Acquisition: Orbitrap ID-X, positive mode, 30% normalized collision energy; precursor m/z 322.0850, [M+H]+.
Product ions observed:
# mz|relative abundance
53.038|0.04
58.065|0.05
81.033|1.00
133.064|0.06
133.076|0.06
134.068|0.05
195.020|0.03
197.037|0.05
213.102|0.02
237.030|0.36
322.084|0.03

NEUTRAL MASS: 321.0783
PRECURSOR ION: C14H16N3O4S+
FRAGMENTS: 197.037 C8H9N2O2S+, 133.076 C8H9N2+, 81.033 C5H5O+
FORMULA: C14H15N3O4S
RDBE: 9
GROUPS: amide, aniline nitrogen, sulfonamide, benzene ring, furan
SMILES: CN1c2ccccc2N(CC(=O)NCc2ccco2)S1(=O)=O
